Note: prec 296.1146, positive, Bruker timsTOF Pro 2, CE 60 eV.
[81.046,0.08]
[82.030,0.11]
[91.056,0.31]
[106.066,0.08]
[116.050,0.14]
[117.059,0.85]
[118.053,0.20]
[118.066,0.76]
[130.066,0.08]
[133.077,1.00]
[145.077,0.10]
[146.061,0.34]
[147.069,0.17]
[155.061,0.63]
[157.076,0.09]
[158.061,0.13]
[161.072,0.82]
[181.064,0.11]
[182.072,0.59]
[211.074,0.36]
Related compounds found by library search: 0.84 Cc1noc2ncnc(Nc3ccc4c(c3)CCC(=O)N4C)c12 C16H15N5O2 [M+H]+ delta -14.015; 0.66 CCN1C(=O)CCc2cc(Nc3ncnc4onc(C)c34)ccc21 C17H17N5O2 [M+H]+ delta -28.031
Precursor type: [M+H]+
Monoisotopic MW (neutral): 295.1069
What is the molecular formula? C15H13N5O2
Annotate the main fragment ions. 161.072 C9H9N2O+; 146.061 C9H8NO+; 133.077 C8H9N2+; 118.066 C8H8N+; 117.059 C8H7N+
Connectivity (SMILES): Cc1noc2ncnc(Nc3ccc4c(c3)CC(=O)N4C)c12
